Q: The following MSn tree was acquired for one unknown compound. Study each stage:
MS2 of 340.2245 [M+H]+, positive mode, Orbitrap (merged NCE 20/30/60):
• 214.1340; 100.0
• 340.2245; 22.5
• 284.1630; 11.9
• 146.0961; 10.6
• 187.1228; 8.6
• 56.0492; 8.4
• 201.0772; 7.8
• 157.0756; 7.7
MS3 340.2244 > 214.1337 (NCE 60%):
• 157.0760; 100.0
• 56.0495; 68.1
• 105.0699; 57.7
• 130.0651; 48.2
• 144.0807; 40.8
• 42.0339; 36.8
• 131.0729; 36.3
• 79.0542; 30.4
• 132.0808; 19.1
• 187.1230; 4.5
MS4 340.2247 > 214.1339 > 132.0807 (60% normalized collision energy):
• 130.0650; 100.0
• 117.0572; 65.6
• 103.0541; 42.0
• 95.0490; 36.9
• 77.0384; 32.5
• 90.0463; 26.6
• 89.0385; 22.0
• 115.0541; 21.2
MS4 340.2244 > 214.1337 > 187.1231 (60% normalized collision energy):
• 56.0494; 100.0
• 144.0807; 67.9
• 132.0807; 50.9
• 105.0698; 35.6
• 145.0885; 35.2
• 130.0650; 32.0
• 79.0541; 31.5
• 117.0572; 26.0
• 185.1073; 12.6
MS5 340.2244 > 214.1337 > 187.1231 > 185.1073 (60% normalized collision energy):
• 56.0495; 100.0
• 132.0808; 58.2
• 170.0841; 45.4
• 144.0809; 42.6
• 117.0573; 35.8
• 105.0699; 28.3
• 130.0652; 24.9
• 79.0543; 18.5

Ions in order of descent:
C18H26N7+ -(C5H10N4)-> C13H16N3+ -(CHN)-> C12H15N2+ -(H2)-> C12H13N2+
Neutral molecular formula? C18H25N7. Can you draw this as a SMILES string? Cc1ccc(C)c(-n2ncc(NCc3nnnn3C(C)(C)C)c2C)c1. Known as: N-[(1-tert-butyl-1H-1,2,3,4-tetrazol-5-yl)methyl]-1-(2,5-dimethylphenyl)-5-methyl-1H-pyrazol-4-amine.
